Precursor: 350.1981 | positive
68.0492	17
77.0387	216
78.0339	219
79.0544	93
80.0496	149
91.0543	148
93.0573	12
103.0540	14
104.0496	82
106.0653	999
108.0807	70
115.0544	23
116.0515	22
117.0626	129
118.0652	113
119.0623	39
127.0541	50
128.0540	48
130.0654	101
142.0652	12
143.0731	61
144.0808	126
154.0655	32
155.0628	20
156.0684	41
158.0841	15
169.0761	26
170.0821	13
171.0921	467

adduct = [M+H]+
formula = C20H23N5O
diagnostic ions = 77.0387 = phenyl
smiles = C(CNC(=O)N(C)C(C)c1cccnc1)c1ccn(-c2ccccc2)n1
instrument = Bruker timsTOF Pro 2
collision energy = 60 eV
ccs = 181.2
